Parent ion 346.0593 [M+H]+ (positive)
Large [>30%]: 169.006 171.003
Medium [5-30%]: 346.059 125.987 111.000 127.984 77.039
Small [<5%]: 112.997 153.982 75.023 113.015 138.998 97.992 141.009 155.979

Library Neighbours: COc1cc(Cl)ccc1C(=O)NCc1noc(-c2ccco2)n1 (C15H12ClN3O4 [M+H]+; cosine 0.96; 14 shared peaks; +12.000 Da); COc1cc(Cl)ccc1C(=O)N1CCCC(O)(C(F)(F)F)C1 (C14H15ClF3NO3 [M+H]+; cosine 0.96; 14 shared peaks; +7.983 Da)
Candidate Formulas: C16H12ClN3O4 (+1.1 ppm), C22H7N3O2 (-5.2 ppm), C15H12F4NO2P (-6.2 ppm), C7H8F5N9S (-6.8 ppm), C11H10ClF2N7O2 (-9.4 ppm); 102 CHNOPSFCl formulas within 10 ppm
Formula: C16H12ClN3O4
Precursor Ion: C16H13ClN3O4+
Diagnostic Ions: 77.039 = phenyl
Smiles: COc1cc(Cl)ccc1C(=O)Nc1cccc(-c2noc(=O)[nH]2)c1
Name: 4-chloro-2-methoxy-N-[3-(5-oxo-4,5-dihydro-1,2,4-oxadiazol-3-yl)phenyl]benzamide
Instrument: Bruker timsTOF Pro 2
Collision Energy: stepped 20/40/60 eV
Ccs: 185.9
